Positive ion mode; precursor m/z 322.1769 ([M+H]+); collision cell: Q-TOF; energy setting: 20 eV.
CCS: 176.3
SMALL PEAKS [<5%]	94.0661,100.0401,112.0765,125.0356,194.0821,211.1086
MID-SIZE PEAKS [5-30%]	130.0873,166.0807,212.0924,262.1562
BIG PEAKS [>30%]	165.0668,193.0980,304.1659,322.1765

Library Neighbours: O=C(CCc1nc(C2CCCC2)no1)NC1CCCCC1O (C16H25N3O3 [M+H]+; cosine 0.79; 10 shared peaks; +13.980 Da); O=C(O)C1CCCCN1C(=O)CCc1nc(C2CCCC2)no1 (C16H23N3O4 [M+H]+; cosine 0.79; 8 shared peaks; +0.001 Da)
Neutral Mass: 321.1689
Formula: C16H23N3O4
Fragments: 304.1659 C16H22N3O3+, 262.1562 C14H20N3O2+, 193.0980 C10H13N2O2+, 165.0668 C8H9N2O2+, 130.0873 C6H12NO2+, 125.0356 C5H5N2O2+
Groups: carboxylic acid; amide; pyrrolidine
Smiles: O=C(O)CC1CCCN1C(=O)CCc1nc(C2CCCC2)no1
